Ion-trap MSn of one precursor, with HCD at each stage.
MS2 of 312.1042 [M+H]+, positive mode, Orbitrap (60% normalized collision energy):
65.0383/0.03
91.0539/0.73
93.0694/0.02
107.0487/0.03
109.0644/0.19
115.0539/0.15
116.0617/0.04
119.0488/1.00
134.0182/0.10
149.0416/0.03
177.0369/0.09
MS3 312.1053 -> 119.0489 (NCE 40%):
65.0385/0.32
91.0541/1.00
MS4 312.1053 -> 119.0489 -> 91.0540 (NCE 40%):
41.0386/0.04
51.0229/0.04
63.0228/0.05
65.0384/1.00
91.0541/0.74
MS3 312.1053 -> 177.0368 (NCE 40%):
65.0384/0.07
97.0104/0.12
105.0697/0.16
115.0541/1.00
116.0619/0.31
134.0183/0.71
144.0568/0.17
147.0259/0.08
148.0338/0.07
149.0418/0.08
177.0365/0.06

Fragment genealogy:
C18H18NO2S+ -(C10H11NOS)-> C8H7O+ -(CO)-> C7H7+
C18H18NO2S+ -(C8H9NO)-> C10H9OS+
Q: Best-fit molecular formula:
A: C18H17NO2S
Q: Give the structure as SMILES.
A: c1occc1-c1ccc(CCNC(=O)c2ccccc2C)s1
